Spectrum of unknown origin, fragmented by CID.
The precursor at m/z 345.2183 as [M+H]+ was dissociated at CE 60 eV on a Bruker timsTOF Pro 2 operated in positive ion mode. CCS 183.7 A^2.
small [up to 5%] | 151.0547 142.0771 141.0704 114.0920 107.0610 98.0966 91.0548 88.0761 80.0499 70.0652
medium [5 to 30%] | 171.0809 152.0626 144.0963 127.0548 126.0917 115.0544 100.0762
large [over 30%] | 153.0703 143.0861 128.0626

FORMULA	C20H28N2O3
SMILES	CN(CC(O)CN1CCOCC1)C(=O)C1CC12CCc1ccccc12
